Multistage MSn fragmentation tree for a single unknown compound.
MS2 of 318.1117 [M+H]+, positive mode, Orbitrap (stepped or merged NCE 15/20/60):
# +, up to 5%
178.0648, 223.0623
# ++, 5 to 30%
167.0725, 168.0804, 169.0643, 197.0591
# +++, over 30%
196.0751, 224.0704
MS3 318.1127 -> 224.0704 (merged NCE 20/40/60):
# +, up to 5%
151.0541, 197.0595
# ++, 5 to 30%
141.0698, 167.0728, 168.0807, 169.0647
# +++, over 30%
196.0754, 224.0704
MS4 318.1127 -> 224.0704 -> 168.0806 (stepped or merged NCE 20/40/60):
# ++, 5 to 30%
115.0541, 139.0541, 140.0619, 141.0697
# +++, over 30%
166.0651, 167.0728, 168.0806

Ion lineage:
C20H16NO3+ -(C6H6O)-> C14H10NO2+ -(C2O2)-> C12H10N+
Candidate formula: C20H15NO3
Which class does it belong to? Indoles and derivatives / Indolines
Structure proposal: c1cc(C2(c3ccc(O)cc3)C(=O)Nc3ccccc32)ccc1O
Can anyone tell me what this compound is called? Oxyphenisatin
